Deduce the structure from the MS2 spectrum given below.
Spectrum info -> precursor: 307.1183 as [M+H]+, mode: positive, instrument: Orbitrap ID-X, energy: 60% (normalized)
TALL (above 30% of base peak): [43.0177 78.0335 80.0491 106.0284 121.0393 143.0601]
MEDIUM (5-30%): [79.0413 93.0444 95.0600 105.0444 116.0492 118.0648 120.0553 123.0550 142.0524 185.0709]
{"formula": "C17H14N4O2", "smiles": "CC(=O)c1ccc2[nH]cc(C=NNC(=O)c3ccncc3)c2c1"}
